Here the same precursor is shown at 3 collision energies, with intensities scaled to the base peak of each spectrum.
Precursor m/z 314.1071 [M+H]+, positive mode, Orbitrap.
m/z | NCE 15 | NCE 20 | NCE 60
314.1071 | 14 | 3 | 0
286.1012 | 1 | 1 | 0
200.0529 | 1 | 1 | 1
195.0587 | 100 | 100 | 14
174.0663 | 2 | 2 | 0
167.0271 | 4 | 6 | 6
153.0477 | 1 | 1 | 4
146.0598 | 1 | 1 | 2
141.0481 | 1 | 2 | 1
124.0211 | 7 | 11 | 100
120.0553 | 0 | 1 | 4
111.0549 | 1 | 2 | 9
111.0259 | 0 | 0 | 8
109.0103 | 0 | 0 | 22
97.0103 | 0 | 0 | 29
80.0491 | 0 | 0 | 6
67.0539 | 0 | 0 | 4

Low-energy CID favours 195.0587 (C9H11N2OS+), whereas high-energy CID favours 124.0211 (C6H6NS+).
Question: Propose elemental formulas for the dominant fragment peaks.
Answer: 195.0587 C9H11N2OS+, 124.0211 C6H6NS+, 109.0103 C6H5S+
Question: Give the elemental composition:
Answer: C15H15N5OS
Question: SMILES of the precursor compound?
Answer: CC(=NNC(=O)CCn1nnc2ccccc21)c1cccs1
